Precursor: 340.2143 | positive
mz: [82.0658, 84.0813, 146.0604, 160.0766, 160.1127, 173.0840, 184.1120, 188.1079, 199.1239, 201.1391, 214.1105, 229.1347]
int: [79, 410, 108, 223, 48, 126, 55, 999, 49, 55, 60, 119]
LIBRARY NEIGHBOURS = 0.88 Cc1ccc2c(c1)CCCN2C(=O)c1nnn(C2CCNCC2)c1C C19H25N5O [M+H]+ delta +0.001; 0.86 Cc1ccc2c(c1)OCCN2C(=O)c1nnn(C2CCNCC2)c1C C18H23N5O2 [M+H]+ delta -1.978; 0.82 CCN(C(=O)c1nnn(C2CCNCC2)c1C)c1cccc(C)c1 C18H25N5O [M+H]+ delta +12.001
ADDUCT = [M+H]+
CANDIDATE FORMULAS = C19H25N5O (+3.3 ppm), C14H31FN3O3P (-5.0 ppm), C17H35Cl2NO (-7.5 ppm); 20 CHNOPSFCl formulas within 10 ppm
FORMULA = C19H25N5O
SMILES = Cc1ccc2c(c1)N(C(=O)c1nnn(C3CCNCC3)c1C)CCC2
INSTRUMENT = Bruker timsTOF Pro 2
COLLISION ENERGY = 40 eV
CCS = 183.6
